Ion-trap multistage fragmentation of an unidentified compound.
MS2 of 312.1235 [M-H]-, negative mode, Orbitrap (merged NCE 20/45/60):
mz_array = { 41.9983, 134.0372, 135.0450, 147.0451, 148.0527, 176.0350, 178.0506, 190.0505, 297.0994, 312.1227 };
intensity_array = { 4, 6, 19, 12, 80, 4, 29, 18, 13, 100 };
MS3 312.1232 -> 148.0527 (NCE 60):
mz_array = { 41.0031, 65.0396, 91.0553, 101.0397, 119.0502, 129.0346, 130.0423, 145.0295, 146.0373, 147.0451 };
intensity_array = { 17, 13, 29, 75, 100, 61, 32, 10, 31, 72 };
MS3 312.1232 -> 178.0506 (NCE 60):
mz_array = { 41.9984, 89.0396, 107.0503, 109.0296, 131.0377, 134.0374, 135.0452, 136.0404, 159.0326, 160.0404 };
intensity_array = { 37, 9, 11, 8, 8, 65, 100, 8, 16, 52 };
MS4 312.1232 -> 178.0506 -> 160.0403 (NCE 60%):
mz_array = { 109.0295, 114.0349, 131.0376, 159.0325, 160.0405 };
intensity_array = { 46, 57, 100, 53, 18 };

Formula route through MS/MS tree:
C18H18NO4- -(C9H10NO2)-> C9H8O2-
C18H18NO4- -(C9H10O)-> C9H8NO3- -(H2O)-> C9H6NO2-
Formula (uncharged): C18H19NO4
Record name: N-trans-Feruloyltyramine
Structure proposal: COc1cc(C=CC(=O)NCCc2ccc(O)cc2)ccc1O
